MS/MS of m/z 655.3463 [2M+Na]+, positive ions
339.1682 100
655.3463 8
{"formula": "C18H24N2O3", "instrument": "Bruker timsTOF Pro 2", "collision_energy": "stepped 20/40/60 eV", "ccs": "278.7"}
